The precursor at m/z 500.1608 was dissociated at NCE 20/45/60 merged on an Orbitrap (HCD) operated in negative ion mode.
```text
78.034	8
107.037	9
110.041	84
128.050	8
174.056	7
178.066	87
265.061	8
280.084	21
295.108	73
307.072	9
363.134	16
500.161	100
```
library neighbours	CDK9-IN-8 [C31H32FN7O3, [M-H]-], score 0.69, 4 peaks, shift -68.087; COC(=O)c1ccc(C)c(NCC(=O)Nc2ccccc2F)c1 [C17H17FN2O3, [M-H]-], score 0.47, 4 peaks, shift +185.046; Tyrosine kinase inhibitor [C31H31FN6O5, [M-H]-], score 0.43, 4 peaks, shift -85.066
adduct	[M-H]-
neutral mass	501.1700
formula	C28H24FN3O5
fragments	363.134 C21H19N2O4-; 307.072 C17H11N2O4-; 295.108 C17H15N2O3-; 280.084 C16H12N2O3-; 128.050 C9H6N-; 110.041 C6H5FN-; 107.037 C6H5NO-; 78.034 C5H4N-
class	Organooxygen compounds / Ethers
groups	amide; methoxy; benzene ring; pyridine; aryl fluoride
smiles	c1(NC(=O)C2(C(=O)Nc3ccc(Oc4ccnc5cc(OC)c(OC)cc45)cc3)CC2)ccc(F)cc1
name	Cabozantinib
